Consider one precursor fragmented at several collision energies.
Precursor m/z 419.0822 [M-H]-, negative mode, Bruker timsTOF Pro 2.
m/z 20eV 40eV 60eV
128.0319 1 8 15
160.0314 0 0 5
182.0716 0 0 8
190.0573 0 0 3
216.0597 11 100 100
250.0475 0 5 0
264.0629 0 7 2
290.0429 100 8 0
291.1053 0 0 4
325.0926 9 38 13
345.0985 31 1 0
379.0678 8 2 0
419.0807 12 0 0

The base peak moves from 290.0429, C13H12N3OS2-, at the lowest energy to 216.0597, C11H10N3S-, at the highest.
fragments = 290.0429 C13H12N3OS2-, 216.0597 C11H10N3S-, 128.0319 C6H4F2N-
formula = C19H18F2N4OS2
smiles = s1c2c(c3c(N)nc(SCC(=O)Nc4c(F)cccc4F)nc13)CCCCC2
